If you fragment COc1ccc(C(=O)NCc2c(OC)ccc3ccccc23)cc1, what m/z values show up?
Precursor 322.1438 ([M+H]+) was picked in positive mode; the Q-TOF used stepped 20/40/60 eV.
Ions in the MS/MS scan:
large (>30%): 171.0812 [C12H11O+], 141.0704 [C11H9+], 135.0446 [C8H7O2+]
medium (5-30%): 115.0546 [C9H7+], 77.0386 [C6H5+]
